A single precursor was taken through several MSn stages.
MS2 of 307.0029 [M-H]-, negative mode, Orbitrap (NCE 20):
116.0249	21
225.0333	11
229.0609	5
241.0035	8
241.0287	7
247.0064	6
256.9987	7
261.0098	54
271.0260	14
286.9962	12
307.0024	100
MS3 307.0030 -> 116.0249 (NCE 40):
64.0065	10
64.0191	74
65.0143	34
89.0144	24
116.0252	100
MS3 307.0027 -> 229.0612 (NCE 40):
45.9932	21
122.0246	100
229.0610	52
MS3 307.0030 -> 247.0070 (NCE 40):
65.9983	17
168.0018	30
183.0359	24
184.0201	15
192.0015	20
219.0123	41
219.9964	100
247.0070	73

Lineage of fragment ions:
C12H5ClFN4O3- -(C6H3ClFNO3)-> C6H2N3-
C12H5ClFN4O3- -(N2O2)-> C12H5ClFN2O-
Top-ranked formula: C12H6ClFN4O3. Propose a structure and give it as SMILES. O=[N+]([O-])c1c(Nc2cc(F)cc(Cl)c2)ccc2nonc12.
